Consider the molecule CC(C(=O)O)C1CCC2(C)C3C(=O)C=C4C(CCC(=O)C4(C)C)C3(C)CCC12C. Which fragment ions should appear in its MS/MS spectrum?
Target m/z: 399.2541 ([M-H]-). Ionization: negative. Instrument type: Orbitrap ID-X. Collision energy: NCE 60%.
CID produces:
163.1126,61 C11H15O-
313.2524,100 C22H33O-
325.2149,81 C22H29O2-
